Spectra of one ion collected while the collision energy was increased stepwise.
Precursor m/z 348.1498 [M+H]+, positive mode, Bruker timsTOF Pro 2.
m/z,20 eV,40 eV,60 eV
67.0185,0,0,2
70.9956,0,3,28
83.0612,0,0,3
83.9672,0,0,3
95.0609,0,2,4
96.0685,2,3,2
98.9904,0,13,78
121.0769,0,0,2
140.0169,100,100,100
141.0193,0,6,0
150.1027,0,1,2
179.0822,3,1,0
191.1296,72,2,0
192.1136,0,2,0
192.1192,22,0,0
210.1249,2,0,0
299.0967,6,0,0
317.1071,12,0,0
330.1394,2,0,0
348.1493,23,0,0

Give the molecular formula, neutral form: C16H21N5O2S
Best-matching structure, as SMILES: Cc1nsc(C)c1C(=O)NC1CCC(=O)N(C)C1c1ccnn1C
